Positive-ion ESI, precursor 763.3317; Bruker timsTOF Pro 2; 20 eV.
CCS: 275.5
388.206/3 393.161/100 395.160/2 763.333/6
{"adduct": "[2M+Na]+", "formula": "C21H26N2O2S"}
